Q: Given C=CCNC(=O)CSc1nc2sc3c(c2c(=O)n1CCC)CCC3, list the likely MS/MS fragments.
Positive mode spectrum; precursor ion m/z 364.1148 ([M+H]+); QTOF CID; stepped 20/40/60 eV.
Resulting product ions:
strong (>30%): 178.033 307.058
medium (5-30%): 122.006 180.030 206.028 237.016 265.010 309.054
weak (<5%): 150.038 191.028 364.115
CCS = 187.6
